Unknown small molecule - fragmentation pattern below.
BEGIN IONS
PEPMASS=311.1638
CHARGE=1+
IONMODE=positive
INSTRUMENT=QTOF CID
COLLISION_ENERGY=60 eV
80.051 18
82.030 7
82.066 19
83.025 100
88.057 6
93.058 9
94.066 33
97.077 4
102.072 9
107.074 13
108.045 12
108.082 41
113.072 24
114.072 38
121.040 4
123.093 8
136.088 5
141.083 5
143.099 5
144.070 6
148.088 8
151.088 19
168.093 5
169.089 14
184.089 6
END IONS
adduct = [M+H]+
formula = C13H19FN6O2
smiles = Cc1noc(CN(C)CC2CC(F)CN2c2nnc(C)o2)n1
